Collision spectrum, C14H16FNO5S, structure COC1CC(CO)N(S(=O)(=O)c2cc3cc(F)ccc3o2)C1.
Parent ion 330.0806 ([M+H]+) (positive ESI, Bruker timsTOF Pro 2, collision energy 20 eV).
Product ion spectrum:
m/z,intensité,attribution
68.0494,47,C4H6N+
99.0687,74,C5H9NO+
162.0224,84,C5H8NO3S+
176.0382,56,
179.0515,89,
194.0501,96,C6H12NO4S+
198.9877,40,C8H4FO3S+
234.0912,32,
234.0974,25,
266.1185,61,
280.0455,75,C13H11FNO3S+
298.0550,100,C13H13FNO4S+
CCS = 166.5
